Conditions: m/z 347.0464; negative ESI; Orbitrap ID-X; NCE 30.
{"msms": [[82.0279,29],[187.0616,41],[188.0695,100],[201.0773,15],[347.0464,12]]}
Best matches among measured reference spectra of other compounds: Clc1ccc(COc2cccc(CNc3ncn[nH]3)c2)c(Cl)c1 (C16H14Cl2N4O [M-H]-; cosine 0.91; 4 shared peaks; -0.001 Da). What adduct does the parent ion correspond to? [M-H]-. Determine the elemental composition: C16H14Cl2N4O. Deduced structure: O(Cc1c(Cl)cccc1Cl)c1cccc(CNc2ncn[nH]2)c1.
